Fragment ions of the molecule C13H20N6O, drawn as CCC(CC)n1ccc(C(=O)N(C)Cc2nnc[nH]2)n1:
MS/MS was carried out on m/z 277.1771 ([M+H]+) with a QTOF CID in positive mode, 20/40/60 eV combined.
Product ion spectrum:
95.025 93
113.083 5
165.103 100
207.100 7
277.178 43
Collision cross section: 166.6
